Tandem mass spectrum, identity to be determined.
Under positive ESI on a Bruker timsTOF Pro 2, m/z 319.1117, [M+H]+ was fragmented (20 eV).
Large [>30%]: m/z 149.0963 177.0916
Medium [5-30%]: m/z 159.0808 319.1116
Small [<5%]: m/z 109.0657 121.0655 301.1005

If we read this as [M+H]+, the neutral should be 319.1117 - 1.0073 = 318.1044 Da.
Elemental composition C16H18N2O3S (+1.9 ppm, RDBE 9), picked from 64 formulas within 10 ppm.
Consistent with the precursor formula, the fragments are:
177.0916 C11H13O2+, loss of C5H6N2OS
159.0808 C11H11O+, loss of C5H8N2O2S
149.0963 C10H13O+, loss of C6H6N2O2S
This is (1r,3r)-3-hydroxy-1-(4-methoxyphenyl)-N-[(1,3-thiazol-2-yl)methyl]cyclobutane-1-carboxamide (C16H18N2O3S): COc1ccc(C2(C(=O)NCc3nccs3)CC(O)C2)cc1
